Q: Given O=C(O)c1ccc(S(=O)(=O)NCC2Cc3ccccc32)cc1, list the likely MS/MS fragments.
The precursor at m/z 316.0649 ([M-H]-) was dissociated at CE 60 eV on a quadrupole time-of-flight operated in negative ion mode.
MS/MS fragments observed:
155.0047 999 C6H5NO2S-
79.9813 355 H2NO2S-
78.9735 304 HNO2S-
91.0429 187
76.0320 174 C6H4-
63.9625 97 O2S-
92.0508 72
139.9942 64 C6H4O2S-
77.9656 55 NO2S-
105.0706 50 C8H9-
130.0672 47 C9H8N-
64.9707 40 HO2S-
